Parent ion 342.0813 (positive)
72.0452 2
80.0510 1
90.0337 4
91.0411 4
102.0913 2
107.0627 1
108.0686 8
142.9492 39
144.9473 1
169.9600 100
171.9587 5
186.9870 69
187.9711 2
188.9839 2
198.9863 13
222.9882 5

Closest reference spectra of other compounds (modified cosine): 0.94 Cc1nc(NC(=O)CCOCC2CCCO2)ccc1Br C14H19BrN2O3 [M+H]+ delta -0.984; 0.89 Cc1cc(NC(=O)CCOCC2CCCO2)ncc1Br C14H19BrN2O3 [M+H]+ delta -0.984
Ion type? [M+H]+
What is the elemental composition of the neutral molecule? C14H20BrN3O2
Moieties: amide, pyridine, aryl bromide
Which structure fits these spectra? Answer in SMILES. Cc1nc(NC(=O)CCNC(=O)C(C)(C)C)ccc1Br
Instrument: Bruker timsTOF Pro 2
Energy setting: 60 eV
CCS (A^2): 172.6
